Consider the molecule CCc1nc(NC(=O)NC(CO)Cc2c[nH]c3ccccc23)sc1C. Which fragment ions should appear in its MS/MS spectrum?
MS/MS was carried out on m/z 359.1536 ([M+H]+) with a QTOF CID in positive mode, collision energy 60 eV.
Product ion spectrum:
strong: m/z 128.0410 [C5H8N2S+]	130.0664 [C9H8N+]	143.0646 [C6H11N2S+]	169.0438 [C7H9N2OS+]
medium: m/z 101.0431	110.0845	127.0334 [C5H7N2S+]	154.0207 [C6H6N2OS+]
weak: m/z 103.0551	109.0768	113.0176 [C4H5N2S+]	116.0540	126.0257 [C5H6N2S+]	132.0814 [C9H10N+]	141.0128 [C5H5N2OS+]	141.0487 [C6H9N2S+]	142.0332	144.0820 [C10H10N+]	156.0812 [C11H10N+]
Collision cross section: 183.0
